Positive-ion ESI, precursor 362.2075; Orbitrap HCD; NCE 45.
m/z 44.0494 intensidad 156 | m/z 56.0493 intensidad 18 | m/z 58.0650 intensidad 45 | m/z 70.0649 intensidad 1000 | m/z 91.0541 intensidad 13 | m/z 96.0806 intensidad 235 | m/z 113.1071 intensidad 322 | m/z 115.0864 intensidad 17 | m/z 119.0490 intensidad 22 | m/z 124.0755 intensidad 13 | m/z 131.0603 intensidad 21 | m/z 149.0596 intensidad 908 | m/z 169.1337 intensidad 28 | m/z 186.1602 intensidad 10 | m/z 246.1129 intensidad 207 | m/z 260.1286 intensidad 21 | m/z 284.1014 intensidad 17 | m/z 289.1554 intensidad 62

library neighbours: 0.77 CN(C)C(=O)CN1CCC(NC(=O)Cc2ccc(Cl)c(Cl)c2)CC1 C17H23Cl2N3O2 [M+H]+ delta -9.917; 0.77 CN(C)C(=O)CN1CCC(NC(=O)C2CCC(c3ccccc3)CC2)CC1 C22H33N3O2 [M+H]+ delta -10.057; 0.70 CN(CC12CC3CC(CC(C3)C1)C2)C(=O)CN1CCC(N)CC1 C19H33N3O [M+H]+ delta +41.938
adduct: [M+H]+
formula: C19H27N3O4
fragments: 289.1554 C16H21N2O3+, 246.1129 C14H16NO3+, 149.0596 C9H9O2+, 113.1071 C6H13N2+, 96.0806 C6H10N+, 70.0649 C4H8N+, 58.0650 C3H8N+, 44.0494 C2H6N+
smiles: CN(C)C(=O)CN1CCC(NC(=O)C(C)c2ccc3c(c2)OCO3)CC1
